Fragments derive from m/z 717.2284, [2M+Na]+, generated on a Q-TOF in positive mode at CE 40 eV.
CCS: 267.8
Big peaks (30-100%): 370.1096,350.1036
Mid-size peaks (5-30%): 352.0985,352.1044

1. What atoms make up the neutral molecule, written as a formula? C18H19ClFN3O
